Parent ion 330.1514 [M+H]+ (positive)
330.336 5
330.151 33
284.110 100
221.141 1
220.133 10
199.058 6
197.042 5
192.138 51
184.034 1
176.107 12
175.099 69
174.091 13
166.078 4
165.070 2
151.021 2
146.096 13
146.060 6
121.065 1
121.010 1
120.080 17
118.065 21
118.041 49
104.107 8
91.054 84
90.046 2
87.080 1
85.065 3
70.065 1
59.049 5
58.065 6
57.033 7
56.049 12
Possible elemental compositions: C19H23NO2S (-2.5 ppm), C11H22ClF2N5O2 (+3.4 ppm), C19H20FNO3 (+4.3 ppm); 23 CHNOPSFCl formulas within 5 ppm
Anyone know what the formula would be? C19H23NO2S
Interpreted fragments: 284.110 C17H18NOS+; 175.099 C11H13NO+; 91.054 C7H7+
Output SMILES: CCOCCCNC(=O)C(Sc1ccccc1)c1ccccc1
Library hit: N-(3-ethoxypropyl)-2-phenyl-2-(phenylsulfanyl)acetamide
Which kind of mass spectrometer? Orbitrap ID-X
Energy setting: NCE 15/20/60 merged
